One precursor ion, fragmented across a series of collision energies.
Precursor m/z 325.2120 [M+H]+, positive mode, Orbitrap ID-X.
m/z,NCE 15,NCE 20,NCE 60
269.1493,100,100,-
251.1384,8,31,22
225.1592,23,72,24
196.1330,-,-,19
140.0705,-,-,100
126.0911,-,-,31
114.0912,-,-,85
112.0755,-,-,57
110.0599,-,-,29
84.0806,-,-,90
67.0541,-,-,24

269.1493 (C13H21N2O4+) dominates at low energy and 140.0705 (C7H10NO2+) at high energy.
Elemental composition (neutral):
C17H28N2O4
Structure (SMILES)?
CC(C)(C)OC(=O)N1CCCC(C(=O)N2CC3COCC3C2)C1
